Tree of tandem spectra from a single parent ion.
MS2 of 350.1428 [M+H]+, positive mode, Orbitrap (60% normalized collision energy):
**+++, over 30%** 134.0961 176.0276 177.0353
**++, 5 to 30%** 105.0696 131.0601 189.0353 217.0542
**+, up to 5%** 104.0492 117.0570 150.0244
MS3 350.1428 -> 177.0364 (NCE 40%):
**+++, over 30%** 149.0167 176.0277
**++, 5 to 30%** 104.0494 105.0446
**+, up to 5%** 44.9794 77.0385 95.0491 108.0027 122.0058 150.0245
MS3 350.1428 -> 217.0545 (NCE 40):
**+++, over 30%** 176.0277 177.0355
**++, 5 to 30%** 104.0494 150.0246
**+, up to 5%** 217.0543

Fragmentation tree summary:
C19H20N5S+ -(C11H13N2)-> C8H7N3S+
C19H20N5S+ -(C9H11N)-> C10H9N4S+
Q: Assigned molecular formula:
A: C19H19N5S
Q: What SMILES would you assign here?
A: c1(CNc2ccc(C)cc2C)nnc(SCC#N)n1-c1ccccc1
